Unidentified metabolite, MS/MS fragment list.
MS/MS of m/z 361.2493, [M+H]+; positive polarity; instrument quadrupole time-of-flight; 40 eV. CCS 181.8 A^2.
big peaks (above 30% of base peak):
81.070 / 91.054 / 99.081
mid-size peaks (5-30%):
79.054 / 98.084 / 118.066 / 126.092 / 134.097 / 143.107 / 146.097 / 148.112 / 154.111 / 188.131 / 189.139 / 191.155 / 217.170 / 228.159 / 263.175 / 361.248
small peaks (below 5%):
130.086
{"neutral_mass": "360.2413", "precursor_ion": "C21H33N2O3+", "fragments": "99.081 C6H11O+; 91.054 C7H7+; 81.070 C6H9+", "diagnostic_ions": "91.054 = benzyl/tropylium", "formula": "C21H32N2O3", "rdbe": "7", "groups": "amide; tertiary amine; benzene ring", "smiles": "CC(OCC1CCCCO1)C(=O)N1CCCN(Cc2ccccc2)CC1"}
